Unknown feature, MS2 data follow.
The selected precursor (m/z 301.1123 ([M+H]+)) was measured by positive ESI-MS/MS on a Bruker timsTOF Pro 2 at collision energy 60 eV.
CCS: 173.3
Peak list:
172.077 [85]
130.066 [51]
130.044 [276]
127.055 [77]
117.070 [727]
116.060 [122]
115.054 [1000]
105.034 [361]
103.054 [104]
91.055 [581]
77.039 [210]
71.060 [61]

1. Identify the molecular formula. C15H16N4OS
2. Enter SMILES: CCc1nnc(SC(C)c2ncc(-c3ccccc3)o2)[nH]1
